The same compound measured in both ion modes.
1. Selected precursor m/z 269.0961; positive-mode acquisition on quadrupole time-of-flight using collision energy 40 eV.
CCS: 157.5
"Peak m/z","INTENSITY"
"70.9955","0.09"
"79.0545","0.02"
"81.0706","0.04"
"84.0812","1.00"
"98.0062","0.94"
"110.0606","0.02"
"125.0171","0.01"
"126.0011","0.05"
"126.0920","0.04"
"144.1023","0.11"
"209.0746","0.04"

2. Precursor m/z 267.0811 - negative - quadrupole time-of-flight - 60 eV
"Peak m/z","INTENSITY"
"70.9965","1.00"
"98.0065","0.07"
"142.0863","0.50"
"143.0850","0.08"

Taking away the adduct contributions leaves 268.0888 from 269.0961 as [M+H]+, 268.0884 from 267.0811 as [M-H]-.
Formula	C12H16N2O3S
Fragments	from the [M+H]+ precursor, 144.1023 C7H14NO2+; 126.0011 C5H4NOS+; 98.0062 C4H4NS+; 84.0812 C5H10N+; 81.0706 C6H9+
Smiles	C1(CC(=O)O)CCCCN1C(=O)Cc1cscn1
